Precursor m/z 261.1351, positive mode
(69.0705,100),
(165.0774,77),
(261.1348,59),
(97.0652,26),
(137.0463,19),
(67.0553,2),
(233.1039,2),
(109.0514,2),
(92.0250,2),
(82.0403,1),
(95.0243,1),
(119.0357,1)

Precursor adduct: [M+H]+
Which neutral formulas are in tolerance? C8H19F3N4S (-1.6 ppm), C13H16N4O2 (+1.9 ppm), C10H20ClF3N2 (+4.3 ppm), C8H17ClN8 (+5.2 ppm), C8H16F4N4O (+6.9 ppm); 11 CHNOPSFCl formulas within 10 ppm
Molecular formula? C13H16N4O2
What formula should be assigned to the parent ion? C13H17N4O2+
Determine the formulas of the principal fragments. 165.0774 C7H9N4O+, 137.0463 C5H5N4O+, 69.0705 C5H9+
RDBE: 8
Structural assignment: CCOc1cnc(-c2noc(C3CCCC3)n2)cn1
Record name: 2-(5-cyclopentyl-1,2,4-oxadiazol-3-yl)-5-ethoxypyrazine
MS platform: Bruker timsTOF Pro 2
Energy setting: stepped 20/40/60 eV
CCS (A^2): 164.5
